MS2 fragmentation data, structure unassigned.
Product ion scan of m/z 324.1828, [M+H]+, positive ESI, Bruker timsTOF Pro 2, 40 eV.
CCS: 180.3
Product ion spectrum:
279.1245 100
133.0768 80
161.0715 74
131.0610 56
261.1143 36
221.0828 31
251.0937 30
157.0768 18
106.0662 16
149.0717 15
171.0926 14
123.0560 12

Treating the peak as [M+H]+ leaves a neutral of 324.1828 - 1.0073 = 323.1755 Da.
Considering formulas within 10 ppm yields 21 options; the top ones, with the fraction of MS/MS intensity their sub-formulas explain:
C15H22FN5O2 -0.7 ppm, 59%
C16H26N3O2P -2.3 ppm, 59%
C18H21N5O +2.8 ppm, 93%
C15H25N5OS -7.6 ppm, 59%
Most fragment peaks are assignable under C18H21N5O, so it is kept (+2.8 ppm, RDBE 11).
Can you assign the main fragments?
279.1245 C16H15N4O+, loss of dimethylamine or ethylamine (C2H7N)
261.1143 C16H13N4+, loss of C2H9NO
251.0937 C14H11N4O+, loss of C4H11N
221.0828 C13H9N4+, loss of C5H13NO
161.0715 C9H9N2O+, loss of C9H13N3
157.0768 C10H9N2+, loss of C8H13N3O
133.0768 C8H9N2+, loss of C10H13N3O
131.0610 C8H7N2+, loss of C10H15N3O
106.0662 C7H8N+, loss of C11H14N4O
Interpreted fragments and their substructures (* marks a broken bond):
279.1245 *C(=O)c1c[nH]nc1C1CCCN(c2ccc(C#N)cc2)C1
Final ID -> CN(C)C(=O)c1c[nH]nc1C1CCCN(c2ccc(C#N)cc2)C1 | C18H21N5O
